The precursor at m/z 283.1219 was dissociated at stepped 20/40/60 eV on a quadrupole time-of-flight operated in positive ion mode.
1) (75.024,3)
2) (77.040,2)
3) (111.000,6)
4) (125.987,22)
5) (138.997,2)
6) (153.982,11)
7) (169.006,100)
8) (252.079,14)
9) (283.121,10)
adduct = [M+H]+
neutral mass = 282.1135
formula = C14H19ClN2O2
precursor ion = C14H20ClN2O2+
fragments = 252.079 C13H15ClNO2+, 169.006 C8H6ClO2+, 125.987 C6H3ClO+
diagnostic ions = 77.040 = phenyl
groups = amide, methoxy, secondary amine, benzene ring, piperidine, aryl chloride
smiles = CNC1CCCN(C(=O)c2c(Cl)cccc2OC)C1
name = 1-(2-chloro-6-methoxybenzoyl)-N-methylpiperidin-3-amine
